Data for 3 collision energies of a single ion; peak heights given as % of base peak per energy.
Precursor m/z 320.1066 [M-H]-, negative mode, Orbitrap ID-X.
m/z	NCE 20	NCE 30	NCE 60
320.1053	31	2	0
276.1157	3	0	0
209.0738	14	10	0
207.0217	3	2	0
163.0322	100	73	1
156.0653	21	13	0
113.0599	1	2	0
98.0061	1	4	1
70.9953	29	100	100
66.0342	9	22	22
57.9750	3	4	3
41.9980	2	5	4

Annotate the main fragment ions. 209.0738 C10H13N2OS-; 163.0322 C8H7N2S-; 156.0653 C7H10NO3-. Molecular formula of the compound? C15H19N3O3S. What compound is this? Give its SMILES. s1c(-n2cccc2)nc(C)c1C(=O)NC(C(=O)O)C(C)CC. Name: EiM08-09946.
